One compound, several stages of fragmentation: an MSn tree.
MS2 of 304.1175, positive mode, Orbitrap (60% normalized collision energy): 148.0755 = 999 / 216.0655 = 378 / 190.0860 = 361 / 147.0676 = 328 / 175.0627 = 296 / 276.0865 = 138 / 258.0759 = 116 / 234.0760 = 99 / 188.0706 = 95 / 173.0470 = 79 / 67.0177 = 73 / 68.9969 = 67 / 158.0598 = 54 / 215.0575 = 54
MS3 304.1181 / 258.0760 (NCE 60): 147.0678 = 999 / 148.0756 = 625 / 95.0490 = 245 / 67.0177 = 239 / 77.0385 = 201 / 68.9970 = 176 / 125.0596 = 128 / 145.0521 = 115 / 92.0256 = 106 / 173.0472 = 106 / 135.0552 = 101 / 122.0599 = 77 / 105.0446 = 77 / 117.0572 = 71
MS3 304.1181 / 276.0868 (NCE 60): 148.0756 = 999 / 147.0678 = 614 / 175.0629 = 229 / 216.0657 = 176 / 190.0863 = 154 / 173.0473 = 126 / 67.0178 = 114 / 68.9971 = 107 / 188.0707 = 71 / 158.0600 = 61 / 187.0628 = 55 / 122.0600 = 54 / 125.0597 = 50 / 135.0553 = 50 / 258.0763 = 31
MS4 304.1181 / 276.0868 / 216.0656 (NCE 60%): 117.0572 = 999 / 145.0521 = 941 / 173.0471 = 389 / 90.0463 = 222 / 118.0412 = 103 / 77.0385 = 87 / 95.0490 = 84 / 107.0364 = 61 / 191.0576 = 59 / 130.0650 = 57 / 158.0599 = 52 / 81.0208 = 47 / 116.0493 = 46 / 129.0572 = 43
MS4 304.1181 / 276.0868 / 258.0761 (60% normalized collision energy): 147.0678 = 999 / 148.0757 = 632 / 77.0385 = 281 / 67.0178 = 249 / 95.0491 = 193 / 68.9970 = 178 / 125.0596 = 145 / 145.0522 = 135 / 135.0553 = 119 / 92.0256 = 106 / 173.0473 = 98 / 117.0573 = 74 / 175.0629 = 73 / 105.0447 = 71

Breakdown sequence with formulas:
C16H18NO5+, minus C2H6O gives C14H12NO4+
C16H18NO5+, minus C2H4 gives C14H14NO5+, minus C2H4O2 gives C12H10NO3+
C16H18NO5+, minus C2H4 gives C14H14NO5+, minus H2O gives C14H12NO4+
Precursor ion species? [M+H]+
Based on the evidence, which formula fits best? C16H17NO5
Structural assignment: CCOC(=O)c1c(O)cc(=O)n(-c2ccc(OC)cc2)c1C
